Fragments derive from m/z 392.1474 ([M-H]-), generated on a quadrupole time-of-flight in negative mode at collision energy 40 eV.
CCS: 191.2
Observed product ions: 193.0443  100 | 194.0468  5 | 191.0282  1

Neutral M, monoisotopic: 393.1545
Best-fit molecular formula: C19H27N3O2S2
Precursor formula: C19H26N3O2S2-
Major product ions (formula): 193.0443 C9H9N2OS-
Annotation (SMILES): Cc1sc2nc(CSC(C)C(=O)N3CCC(C)CC3C)[nH]c(=O)c2c1C
